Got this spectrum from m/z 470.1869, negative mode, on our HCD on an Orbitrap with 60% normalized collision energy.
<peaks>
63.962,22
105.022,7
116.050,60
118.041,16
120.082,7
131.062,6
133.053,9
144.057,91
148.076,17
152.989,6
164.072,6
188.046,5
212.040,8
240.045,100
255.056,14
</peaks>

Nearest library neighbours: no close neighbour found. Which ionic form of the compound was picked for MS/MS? [M-H]-. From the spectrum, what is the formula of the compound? C23H29N5O4S. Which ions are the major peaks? 240.045 C9H10N3O3S-, 148.076 C9H10NO-, 144.057 C8H6N3-, 116.050 C8H6N-, 63.962 O2S-. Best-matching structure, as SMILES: CCc1ccccc1NC(=O)C1CCCCN1S(=O)(=O)c1ccc2c(c1)nnn2CCOC.
